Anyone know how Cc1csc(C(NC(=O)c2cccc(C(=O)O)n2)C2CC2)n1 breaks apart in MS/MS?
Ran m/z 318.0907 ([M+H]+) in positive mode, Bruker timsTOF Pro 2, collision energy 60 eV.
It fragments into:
strong (>30%): 137.030 [C7H7NS+] 150.037 [C8H8NS+]
medium (5-30%): 112.022 [C5H6NS+] 113.029 [C5H7NS+] 118.065 119.073 136.022 [C7H6NS+] 152.053 [C8H10NS+]
weak (<5%): 70.996 72.003 78.034 [C5H4N+] 80.050 [C5H6N+] 104.050 117.058
Ion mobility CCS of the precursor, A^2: 173.4
